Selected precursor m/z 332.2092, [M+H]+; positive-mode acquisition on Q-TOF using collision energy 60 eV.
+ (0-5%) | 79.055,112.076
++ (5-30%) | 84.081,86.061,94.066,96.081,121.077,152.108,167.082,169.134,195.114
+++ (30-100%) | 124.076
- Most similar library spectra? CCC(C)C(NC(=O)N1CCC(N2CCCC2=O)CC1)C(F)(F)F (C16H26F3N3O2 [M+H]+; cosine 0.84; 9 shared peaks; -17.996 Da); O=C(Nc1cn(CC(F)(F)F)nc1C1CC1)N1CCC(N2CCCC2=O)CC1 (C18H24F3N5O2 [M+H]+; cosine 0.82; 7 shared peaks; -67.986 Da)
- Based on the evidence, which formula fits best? C17H25N5O2
- Assign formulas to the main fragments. 195.114 C10H15N2O2+; 152.108 C9H14NO+; 124.076 C7H10NO+; 121.077 C7H9N2+; 96.081 C6H10N+; 94.066 C6H8N+; 86.061 C4H8NO+; 84.081 C5H10N+
- Any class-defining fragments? 84.081 = tetrahydropyridinium (piperidine type)
- Functional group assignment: lactam, urea, piperidine, pyrazole
- Output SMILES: O=C(NC1CCc2cn[nH]c2C1)N1CCC(N2CCCC2=O)CC1
